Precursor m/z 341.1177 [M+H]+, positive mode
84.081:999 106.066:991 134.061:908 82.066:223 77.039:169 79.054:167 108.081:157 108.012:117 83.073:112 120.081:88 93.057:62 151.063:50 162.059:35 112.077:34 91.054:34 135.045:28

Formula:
C15H20N2O5S
What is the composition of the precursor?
C15H21N2O5S+
Which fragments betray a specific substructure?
84.081 = tetrahydropyridinium (piperidine type), 77.039 = phenyl
Ring/double-bond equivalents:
7
Enter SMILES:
Cc1cc(NC(=O)C2CCN(S(C)(=O)=O)CC2)ccc1C(=O)O
Which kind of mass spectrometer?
Bruker timsTOF Pro 2
CE:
60 eV
Collision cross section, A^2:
181.1
